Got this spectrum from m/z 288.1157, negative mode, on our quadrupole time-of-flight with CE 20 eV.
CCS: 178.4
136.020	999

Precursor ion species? [M-H]-. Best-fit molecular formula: C15H16FN3O2. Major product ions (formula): 136.020 C7H3FNO-. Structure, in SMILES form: NC1CC(C(=O)NCc2noc3ccc(F)cc23)C2CC12.
